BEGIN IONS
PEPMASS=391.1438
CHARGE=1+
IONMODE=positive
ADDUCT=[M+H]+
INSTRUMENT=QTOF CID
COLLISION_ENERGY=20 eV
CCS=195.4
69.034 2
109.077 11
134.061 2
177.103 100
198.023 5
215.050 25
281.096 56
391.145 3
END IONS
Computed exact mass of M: 390.1362. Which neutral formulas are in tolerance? C18H22N4O4S (+0.9 ppm), C11H28ClN6O3PS (-1.2 ppm), C20H26ClF3S (-7.8 ppm); 137 CHNOPSFCl formulas within 10 ppm. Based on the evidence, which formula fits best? C18H22N4O4S. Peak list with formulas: 281.096 C13H17N2O3S+, 198.023 C8H8NO3S+, 177.103 C10H13N2O+, 109.077 C6H9N2+. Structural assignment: CNC(=O)c1ccc(S(=O)(=O)NC2(c3noc(C4CC4)n3)CCCC2)cc1.
